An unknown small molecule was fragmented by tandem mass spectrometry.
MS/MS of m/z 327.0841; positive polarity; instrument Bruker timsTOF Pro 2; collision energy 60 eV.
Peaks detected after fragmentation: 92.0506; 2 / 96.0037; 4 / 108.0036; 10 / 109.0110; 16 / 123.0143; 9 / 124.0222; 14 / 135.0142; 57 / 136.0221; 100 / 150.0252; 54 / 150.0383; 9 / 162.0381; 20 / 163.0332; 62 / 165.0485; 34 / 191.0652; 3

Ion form [M+H]+; neutral M computed as 327.0841 - 1.0073 = 326.0768.
formula_candidates=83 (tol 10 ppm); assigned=C14H18N2O3S2; error=+2.9 ppm; rdbe=7
Proposed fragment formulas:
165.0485 C8H9N2S+, loss of C6H10O3S
163.0332 C8H7N2S+, loss of C6H12O3S
150.0252 C7H6N2S+, loss of C7H13O3S
136.0221 C7H6NS+, loss of C7H13NO3S
135.0142 C7H5NS+, loss of C7H14NO3S
Verdict: N-(1,3-benzothiazol-2-yl)-N-methyl-2-(propane-1-sulfonyl)propanamide, formula C14H18N2O3S2, SMILES CCCS(=O)(=O)C(C)C(=O)N(C)c1nc2ccccc2s1.
